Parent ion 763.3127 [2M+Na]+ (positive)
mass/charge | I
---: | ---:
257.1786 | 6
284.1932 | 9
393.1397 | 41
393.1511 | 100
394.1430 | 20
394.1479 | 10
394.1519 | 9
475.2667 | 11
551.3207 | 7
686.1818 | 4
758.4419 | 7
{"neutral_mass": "370.1605", "formula": "C20H20F2N4O", "instrument": "Bruker timsTOF Pro 2", "collision_energy": "stepped 20/40/60 eV", "ccs": "272.1"}
